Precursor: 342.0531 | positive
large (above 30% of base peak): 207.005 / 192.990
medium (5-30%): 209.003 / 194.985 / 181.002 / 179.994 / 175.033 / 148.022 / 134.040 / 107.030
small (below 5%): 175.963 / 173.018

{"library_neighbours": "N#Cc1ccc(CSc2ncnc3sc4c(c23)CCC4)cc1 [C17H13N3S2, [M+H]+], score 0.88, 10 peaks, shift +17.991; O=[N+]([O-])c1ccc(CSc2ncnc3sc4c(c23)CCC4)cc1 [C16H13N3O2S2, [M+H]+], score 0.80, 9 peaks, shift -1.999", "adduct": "[M+H]+", "neutral_mass": "341.0457", "candidate_formulas": "C17H12FN3S2 (+0.5 ppm), C7H18F2N3O4PS2 (+4.1 ppm), C11H9ClFN7O3 (+5.5 ppm), C12H14ClF2NO6 (-5.7 ppm), C13H8N7O3P (+9.4 ppm); 106 CHNOPSFCl formulas within 10 ppm", "formula": "C17H12FN3S2", "precursor_ion": "C17H13FN3S2+", "smiles": "c12c(sc3ncnc(SCc4cc(C#N)ccc4F)c13)CCC2", "instrument": "Bruker timsTOF Pro 2", "collision_energy": "60 eV", "ccs": "182.2"}
